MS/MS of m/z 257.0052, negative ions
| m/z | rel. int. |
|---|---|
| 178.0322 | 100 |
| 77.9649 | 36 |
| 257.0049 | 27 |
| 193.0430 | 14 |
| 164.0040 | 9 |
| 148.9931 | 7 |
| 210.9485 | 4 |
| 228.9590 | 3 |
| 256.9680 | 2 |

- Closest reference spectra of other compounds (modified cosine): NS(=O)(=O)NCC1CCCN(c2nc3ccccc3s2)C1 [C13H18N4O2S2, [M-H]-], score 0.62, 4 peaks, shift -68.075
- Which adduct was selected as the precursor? [M-H]-
- Which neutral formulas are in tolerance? C5H6F3N4O3P (-1.9 ppm), C9H10N2O3S2 (-3.1 ppm), C9H4F6O2 (+3.6 ppm), C9H13ClF2S2 (+3.7 ppm); 20 CHNOPSFCl formulas within 5 ppm
- Anyone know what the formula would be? C9H10N2O3S2
- What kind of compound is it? Benzothiazoles
- SMILES: CCOc1ccc2nc(S(N)(=O)=O)sc2c1
- Substance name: ethoxzolamide
- MS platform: Orbitrap ID-X
- Collision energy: NCE 20
